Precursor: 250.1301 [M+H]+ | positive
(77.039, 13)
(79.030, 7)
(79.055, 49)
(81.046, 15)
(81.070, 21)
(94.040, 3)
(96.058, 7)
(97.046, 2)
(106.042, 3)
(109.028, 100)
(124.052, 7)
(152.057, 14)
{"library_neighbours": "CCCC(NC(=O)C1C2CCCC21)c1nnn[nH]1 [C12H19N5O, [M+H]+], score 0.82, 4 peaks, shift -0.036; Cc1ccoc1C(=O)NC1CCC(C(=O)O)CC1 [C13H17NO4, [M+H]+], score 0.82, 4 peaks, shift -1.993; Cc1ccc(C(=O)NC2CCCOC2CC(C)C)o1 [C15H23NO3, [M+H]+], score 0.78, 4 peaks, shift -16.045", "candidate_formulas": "C11H15N5O2 (+1.0 ppm), C11H23NOS2 (+2.9 ppm), C9H20N3O3P (-5.6 ppm); 8 CHNOPSFCl formulas within 10 ppm", "formula": "C11H15N5O2", "precursor_ion": "C11H16N5O2+", "fragments": "152.057 C5H6N5O+; 81.070 C6H9+; 79.055 C6H7+", "rdbe": "7", "smiles": "n1nc2c(=O)n(CC3(O)CCCC3)cnc2n1C", "name": "6-[(1-hydroxycyclopentyl)methyl]-3-methyl-3H,6H,7H-[1,2,3]triazolo[4,5-d]pyrimidin-7-one", "instrument": "Bruker timsTOF Pro 2", "collision_energy": "60 eV", "ccs": "154.2"}
